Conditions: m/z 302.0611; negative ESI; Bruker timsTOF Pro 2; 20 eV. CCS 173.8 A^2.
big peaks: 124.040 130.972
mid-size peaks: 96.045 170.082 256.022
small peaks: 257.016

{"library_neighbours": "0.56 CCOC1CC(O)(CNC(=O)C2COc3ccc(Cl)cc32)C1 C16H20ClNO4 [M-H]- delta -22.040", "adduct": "[M-H]-", "formula": "C13H18ClNO3S", "smiles": "CCOC1CC(O)(CNC(=O)c2scc(C)c2Cl)C1"}
